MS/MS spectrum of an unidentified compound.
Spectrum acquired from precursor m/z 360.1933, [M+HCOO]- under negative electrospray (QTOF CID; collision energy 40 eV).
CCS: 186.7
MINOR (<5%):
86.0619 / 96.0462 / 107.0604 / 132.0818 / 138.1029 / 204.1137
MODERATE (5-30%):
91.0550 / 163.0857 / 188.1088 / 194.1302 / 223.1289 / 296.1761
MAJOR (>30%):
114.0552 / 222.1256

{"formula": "C18H25N3O2", "smiles": "Cc1n[nH]c(C)c1CC(C)C(=O)NCC(O)Cc1ccccc1"}
